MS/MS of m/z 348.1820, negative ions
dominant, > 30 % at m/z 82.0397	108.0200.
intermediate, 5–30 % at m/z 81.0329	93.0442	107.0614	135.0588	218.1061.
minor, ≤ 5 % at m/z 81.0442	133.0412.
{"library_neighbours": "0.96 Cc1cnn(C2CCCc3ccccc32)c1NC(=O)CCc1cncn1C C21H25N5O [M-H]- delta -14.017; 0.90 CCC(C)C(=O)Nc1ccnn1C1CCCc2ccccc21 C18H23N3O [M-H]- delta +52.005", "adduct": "[M-H]-", "neutral_mass": "349.1903", "candidate_formulas": "C20H23N5O (-2.8 ppm), C10H26F3N7OS (+6.0 ppm), C23H27NS (+8.2 ppm), C15H28F5NS (+8.6 ppm); 30 CHNOPSFCl formulas within 10 ppm", "formula": "C20H23N5O", "precursor_ion": "C20H22N5O-", "name": "3-(1-methyl-1H-imidazol-5-yl)-N-[1-(1,2,3,4-tetrahydronaphthalen-1-yl)-1H-pyrazol-5-yl]propanamide", "smiles": "Cn1cncc1CCC(=O)Nc1ccnn1C1CCCc2ccccc21", "instrument": "Bruker timsTOF Pro 2", "collision_energy": "60 eV", "ccs": "207.8"}
